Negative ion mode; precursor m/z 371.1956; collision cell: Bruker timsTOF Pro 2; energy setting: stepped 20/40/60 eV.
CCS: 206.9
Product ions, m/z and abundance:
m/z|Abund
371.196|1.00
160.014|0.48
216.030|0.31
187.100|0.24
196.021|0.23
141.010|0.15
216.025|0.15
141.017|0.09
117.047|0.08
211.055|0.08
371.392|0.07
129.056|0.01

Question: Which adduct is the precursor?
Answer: [M-H]-
Question: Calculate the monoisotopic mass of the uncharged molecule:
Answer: 372.2025
Question: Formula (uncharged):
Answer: C19H27F3N2O2
Question: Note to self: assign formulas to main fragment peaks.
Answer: 196.021 C9H4F2NO2-; 160.014 C7H3F3O-
Question: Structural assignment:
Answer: CCC1CCCN(C(C)(C)CNC(=O)c2cc(O)ccc2C(F)(F)F)C1
